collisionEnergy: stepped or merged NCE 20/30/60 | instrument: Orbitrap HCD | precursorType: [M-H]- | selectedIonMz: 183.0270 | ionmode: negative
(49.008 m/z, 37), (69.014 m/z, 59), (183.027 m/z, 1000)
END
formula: C6H7F3O3
fragments: 49.008 C4H-
smiles: O=C(O)C1CCOC1C(F)(F)F
